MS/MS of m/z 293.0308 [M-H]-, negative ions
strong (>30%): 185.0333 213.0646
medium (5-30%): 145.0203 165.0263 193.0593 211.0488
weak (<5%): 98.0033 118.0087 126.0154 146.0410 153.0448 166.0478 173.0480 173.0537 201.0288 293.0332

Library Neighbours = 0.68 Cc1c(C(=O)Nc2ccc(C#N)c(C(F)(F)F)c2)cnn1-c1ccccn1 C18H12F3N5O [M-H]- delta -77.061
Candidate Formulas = C11H10ClF3N2O2 (-0.7 ppm), C9H14F4O2S2 (+3.2 ppm), C12H11FN4S2 (-9.7 ppm); 62 CHNOPSFCl formulas within 10 ppm
Formula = C11H10ClF3N2O2
Groups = carboxylic acid; pyridine; pyrrolidine; trifluoromethyl; aryl chloride
Smiles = O=C(O)C1CCCN1c1ncc(C(F)(F)F)cc1Cl
Instrument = Bruker timsTOF Pro 2
Collision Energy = 20/40/60 eV combined
Ccs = 227.9
